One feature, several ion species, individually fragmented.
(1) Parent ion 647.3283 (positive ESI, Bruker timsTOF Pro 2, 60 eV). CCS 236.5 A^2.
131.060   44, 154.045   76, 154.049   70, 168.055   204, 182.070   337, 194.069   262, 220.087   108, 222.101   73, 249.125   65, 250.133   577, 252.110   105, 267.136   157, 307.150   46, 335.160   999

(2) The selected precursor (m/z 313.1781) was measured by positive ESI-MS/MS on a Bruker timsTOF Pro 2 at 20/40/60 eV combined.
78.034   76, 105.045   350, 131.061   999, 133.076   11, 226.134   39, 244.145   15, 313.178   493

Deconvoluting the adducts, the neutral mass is 312.1695 from 647.3283 as [2M+Na]+; 312.1708 from 313.1781 as [M+H]+.
Formula	C16H20N6O
Fragments	from the [2M+Na]+ precursor, 335.160 C16H20N6NaO+, 252.110 C13H15N3NaO+, 194.069 C10H9N3Na+, 182.070 C9H9N3Na+, 168.055 C10H6N3+
Smiles	OC1(Cn2ccnn2)CCCN(Cc2cn3ccccc3n2)C1
